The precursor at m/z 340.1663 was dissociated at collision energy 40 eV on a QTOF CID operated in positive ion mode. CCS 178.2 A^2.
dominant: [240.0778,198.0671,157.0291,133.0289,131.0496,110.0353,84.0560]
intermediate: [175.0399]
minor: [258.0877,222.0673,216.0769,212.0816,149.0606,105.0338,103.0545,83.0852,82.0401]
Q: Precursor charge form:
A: [M+H]+
Q: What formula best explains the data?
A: C19H21N3O3
Q: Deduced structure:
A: O=C(CC1OC(=O)c2ccccc21)Nc1ccnn1C1CCCCC1
